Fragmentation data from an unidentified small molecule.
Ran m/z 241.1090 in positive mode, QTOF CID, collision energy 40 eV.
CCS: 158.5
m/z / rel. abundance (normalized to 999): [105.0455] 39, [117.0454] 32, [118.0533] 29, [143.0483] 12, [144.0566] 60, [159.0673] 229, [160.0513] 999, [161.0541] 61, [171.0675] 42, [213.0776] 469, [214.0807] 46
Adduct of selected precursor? [M+H]+. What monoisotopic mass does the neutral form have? 240.1011. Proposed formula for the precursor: C13H13N4O+. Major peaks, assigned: 213.0776 C11H9N4O+, 171.0675 C9H7N4+, 159.0673 C8H7N4+, 117.0454 C7H5N2+, 105.0455 C6H5N2+. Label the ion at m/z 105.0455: C6H5N2+. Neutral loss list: C2H4 (ethylene) to 213.0776. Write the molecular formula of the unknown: C13H12N4O. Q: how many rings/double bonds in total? 10. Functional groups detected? pyridine. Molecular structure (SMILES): c1cc(-c2noc(C3CCC3)n2)c2cc[nH]c2n1. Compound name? 5-cyclobutyl-3-{1H-pyrrolo[2,3-b]pyridin-4-yl}-1,2,4-oxadiazole.
